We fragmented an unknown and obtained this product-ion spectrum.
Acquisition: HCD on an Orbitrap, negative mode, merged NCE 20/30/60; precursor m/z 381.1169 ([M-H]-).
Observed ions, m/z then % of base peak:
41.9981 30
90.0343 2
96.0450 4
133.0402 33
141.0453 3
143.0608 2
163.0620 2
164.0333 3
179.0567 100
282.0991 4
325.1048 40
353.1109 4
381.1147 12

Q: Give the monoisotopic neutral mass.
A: 382.1250
Q: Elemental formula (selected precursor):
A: C15H13N10O3-
Q: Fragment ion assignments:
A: 353.1109 C15H13N8O3-, 282.0991 C14H12N5O2-, 179.0567 C7H7N4O2-, 133.0402 C7H5N2O-, 41.9981 CNO-
Q: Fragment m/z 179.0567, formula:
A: C7H7N4O2-
Q: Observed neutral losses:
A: N2 (nitrogen) to 353.1109
Q: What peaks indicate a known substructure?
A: 41.9981 = cyanate
Q: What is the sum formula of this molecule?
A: C15H14N10O3
Q: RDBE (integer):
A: 14
Q: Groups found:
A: amide, imide, urea, pyridine, imidazole
Q: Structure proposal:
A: Cn1ccnc1C1(CNC(=O)c2ccc(-c3nn[nH]n3)cn2)NC(=O)NC1=O
